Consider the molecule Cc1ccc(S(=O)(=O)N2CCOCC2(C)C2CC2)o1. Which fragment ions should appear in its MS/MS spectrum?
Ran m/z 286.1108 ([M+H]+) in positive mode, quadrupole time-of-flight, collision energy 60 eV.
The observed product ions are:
* 69.034 ... 18
* 70.066 ... 5
* 77.039 ... 18
* 78.034 ... 4
* 79.055 ... 22
* 80.050 ... 9
* 81.058 ... 7
* 81.071 ... 25
* 82.065 ... 21
* 91.054 ... 22
* 93.072 ... 4
* 94.066 ... 33
* 95.073 ... 21
* 96.082 ... 11
* 97.029 ... 100
* 98.060 ... 7
* 101.006 ... 10
* 108.081 ... 20
* 110.097 ... 16
* 126.091 ... 5
Collision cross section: 156.8
